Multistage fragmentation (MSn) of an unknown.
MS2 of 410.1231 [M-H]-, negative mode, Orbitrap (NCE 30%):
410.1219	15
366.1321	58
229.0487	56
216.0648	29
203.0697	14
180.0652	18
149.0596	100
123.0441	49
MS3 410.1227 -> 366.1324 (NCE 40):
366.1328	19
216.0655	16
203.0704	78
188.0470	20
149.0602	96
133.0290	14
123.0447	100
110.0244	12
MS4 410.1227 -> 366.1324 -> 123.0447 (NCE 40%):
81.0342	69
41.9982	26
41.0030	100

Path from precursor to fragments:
C22H20NO7- -(CO2)-> C21H20NO5-
1. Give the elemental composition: C22H21NO7
2. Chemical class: Carboxylic acids and derivatives / Amino acids, peptides, and analogues
3. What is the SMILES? Cc1cc(O)c2c(C)c(CC(=O)NC(Cc3ccc(O)cc3)C(=O)O)c(=O)oc2c1
4. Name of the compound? EiM07-29502
